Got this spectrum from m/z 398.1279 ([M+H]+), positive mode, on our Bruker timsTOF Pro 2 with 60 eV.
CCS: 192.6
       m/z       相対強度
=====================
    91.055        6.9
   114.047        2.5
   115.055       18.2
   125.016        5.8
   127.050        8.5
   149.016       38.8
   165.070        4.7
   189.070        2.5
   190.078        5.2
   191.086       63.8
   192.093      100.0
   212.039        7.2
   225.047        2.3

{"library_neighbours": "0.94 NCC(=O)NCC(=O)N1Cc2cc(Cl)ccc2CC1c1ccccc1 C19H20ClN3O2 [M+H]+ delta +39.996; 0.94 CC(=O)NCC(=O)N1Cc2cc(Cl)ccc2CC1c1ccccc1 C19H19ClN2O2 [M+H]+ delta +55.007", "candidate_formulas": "C21H20ClN3O3 (+3.3 ppm), C10H19F4N5O7 (-3.6 ppm), C18H21ClF5NO (-6.4 ppm), C15H20F4N3O3P (+7.0 ppm); 153 CHNOPSFCl formulas within 10 ppm", "formula": "C21H20ClN3O3", "precursor_ion": "C21H21ClN3O3+", "fragments": "192.093 C15H12+; 191.086 C15H11+; 149.016 C9H6Cl+", "smiles": "c12ccc(Cl)cc1CN(C(=O)CN1CC(=O)N(C)C1=O)C(c1ccccc1)C2"}
